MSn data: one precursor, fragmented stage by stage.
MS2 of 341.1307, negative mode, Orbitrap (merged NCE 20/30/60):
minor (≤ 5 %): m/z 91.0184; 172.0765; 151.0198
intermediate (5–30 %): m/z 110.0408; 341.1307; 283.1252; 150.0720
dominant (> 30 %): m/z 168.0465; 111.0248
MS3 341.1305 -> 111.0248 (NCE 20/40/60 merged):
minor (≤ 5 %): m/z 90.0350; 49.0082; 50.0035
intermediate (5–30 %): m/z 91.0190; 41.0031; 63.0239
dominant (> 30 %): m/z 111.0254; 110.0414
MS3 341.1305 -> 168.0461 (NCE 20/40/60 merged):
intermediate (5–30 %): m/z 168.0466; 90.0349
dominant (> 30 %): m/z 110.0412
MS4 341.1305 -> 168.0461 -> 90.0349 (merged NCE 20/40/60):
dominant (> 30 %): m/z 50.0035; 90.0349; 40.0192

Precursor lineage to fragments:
C19H18FN2O3- -(C13H14N2O2)-> C6H4FO-
C19H18FN2O3- -(C11H11NO)-> C8H7FNO2- -(C2H3FO2)-> C6H4N-
1. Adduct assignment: [M-H]-
2. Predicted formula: C19H19FN2O3
3. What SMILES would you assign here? O=C(COc1ccc(F)cc1)NC1CCC(=O)NC1c1ccccc1
